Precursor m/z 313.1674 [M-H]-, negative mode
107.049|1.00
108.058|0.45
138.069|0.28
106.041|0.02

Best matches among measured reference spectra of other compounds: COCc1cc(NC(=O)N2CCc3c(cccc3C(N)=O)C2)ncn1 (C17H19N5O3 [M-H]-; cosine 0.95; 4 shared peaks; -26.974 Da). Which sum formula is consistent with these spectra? C17H22N4O2. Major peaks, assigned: 138.069 C6H8N3O-, 108.058 C5H6N3-. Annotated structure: COCc1cc(NC(=O)NC(C)CCc2ccccc2)ncn1. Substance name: 3-[6-(methoxymethyl)pyrimidin-4-yl]-1-(4-phenylbutan-2-yl)urea. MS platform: Bruker timsTOF Pro 2. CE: 60 eV. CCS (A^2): 185.2.
